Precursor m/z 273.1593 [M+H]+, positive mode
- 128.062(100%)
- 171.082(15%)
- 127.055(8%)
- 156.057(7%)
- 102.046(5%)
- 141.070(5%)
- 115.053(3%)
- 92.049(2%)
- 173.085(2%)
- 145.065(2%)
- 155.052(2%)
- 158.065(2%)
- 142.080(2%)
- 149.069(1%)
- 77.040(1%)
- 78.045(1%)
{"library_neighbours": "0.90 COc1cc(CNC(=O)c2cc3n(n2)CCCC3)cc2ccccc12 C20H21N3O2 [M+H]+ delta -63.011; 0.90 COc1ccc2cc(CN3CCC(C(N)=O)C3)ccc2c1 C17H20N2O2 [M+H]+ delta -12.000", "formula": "C16H20N2O2", "rdbe": "8", "groups": "amide; methoxy; tertiary amine; benzene ring", "smiles": "COc1ccc2cc(CN(C)CCC(N)=O)ccc2c1", "instrument": "Bruker timsTOF Pro 2", "collision_energy": "60 eV", "ccs": "166.4"}
